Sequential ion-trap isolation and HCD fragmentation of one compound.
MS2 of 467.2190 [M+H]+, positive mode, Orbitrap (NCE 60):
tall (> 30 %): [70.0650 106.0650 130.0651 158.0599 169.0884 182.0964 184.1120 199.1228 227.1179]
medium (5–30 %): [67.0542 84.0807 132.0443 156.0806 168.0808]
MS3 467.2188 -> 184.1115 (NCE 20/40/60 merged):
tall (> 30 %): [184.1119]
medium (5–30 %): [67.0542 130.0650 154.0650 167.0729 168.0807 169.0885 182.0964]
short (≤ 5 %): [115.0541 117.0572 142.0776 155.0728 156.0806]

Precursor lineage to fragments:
C27H27N6O2+ -(C14H13N5O2)-> C13H14N+
{"formula": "C27H26N6O2", "smiles": "O=C(Nc1cccc(Cn2nc3ccccn3c2=O)c1)N1CCCC(c2cc3ccccc3[nH]2)C1"}
